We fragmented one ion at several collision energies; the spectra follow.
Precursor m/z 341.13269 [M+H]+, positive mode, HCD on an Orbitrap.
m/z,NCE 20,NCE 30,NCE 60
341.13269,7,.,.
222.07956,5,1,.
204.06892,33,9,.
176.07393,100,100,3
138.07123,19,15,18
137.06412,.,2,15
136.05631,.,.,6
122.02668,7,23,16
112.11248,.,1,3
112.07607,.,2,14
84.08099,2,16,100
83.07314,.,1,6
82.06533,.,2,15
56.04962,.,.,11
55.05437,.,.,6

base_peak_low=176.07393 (C7H14NO2S+); base_peak_high=84.08099 (C5H10N+)
{"fragments": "204.06892 C8H14NO3S+; 176.07393 C7H14NO2S+; 138.07123 C8H9FN+; 122.02668 C3H8NO2S+; 112.07607 C6H10NO+; 84.08099 C5H10N+; 82.06533 C5H8N+; 56.04962 C3H6N+", "formula": "C16H21FN2O3S", "smiles": "CCS(=O)(=O)N1CCC(C(=O)N2CCc3cc(F)ccc32)CC1"}
